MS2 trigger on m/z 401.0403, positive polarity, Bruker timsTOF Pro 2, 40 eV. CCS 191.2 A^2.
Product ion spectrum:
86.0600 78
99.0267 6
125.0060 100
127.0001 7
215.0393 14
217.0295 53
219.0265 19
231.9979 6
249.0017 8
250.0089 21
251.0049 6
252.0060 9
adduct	[M+H]+
formula	C16H17ClN2O4S2
smiles	Cc1ccc(C(=O)Nc2ccc(Cl)c(S(=O)(=O)N3CCOCC3)c2)s1
